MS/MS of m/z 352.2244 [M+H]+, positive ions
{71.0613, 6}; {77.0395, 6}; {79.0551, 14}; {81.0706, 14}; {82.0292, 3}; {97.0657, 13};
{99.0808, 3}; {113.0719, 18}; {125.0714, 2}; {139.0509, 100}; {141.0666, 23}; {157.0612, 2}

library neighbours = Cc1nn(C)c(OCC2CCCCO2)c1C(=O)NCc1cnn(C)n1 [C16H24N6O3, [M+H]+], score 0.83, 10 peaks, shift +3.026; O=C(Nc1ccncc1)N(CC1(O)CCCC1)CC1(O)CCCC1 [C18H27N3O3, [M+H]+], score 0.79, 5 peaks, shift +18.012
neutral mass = 351.2158
formula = C18H29N3O4
smiles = Cc1nn(C)c(OCC2CCCCO2)c1C(=O)NCCC1(O)CCC1
instrument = Bruker timsTOF Pro 2
collision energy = 60 eV
